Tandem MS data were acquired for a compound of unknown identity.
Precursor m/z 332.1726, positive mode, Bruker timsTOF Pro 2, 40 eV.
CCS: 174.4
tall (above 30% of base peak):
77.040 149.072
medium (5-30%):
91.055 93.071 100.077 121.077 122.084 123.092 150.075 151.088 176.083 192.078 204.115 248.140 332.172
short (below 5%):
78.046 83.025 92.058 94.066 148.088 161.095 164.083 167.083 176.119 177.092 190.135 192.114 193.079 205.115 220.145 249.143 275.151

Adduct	[M+H]+
Neutral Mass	331.1644
Precursor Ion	C16H22N5O3+
Fragments	192.078 C9H10N3O2+, 151.088 C8H11N2O+, 149.072 C8H9N2O+, 122.084 C7H10N2+, 121.077 C7H9N2+
Diagnostic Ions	100.077 = methylene-morpholinium
Formula	C16H21N5O3
Rdbe	9
Groups	amide; morpholine
Smiles	CCc1nnc(C)cc1C(=O)N1CCOC(C)C1c1nc(C)no1
Name	(2R,3S)-4-(3-ethyl-6-methylpyridazine-4-carbonyl)-2-methyl-3-(3-methyl-1,2,4-oxadiazol-5-yl)morpholine
